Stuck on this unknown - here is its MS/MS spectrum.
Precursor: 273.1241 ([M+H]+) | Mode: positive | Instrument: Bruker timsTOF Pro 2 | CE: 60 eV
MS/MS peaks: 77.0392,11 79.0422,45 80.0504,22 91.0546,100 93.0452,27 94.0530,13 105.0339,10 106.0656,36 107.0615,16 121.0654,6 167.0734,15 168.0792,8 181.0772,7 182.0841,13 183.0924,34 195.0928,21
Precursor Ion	C15H17N2O3+
Fragments	106.0656 C7H8N+; 91.0546 C7H7+; 79.0422 C5H5N+
Formula	C15H16N2O3
Rdbe	9
Groups	amide, alcohol, methoxy, benzene ring, pyridine
Smiles	COC(C(=O)Nc1cnccc1CO)c1ccccc1
